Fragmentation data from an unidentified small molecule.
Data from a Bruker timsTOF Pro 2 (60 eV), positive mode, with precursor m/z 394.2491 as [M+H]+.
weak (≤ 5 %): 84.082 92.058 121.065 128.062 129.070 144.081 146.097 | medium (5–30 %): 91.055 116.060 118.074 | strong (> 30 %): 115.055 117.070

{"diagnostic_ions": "91.055 = benzyl/tropylium", "formula": "C24H31N3O2", "smiles": "COc1ccccc1CC(=O)N1CCC(NCc2cccc3c2CCNC3)CC1"}
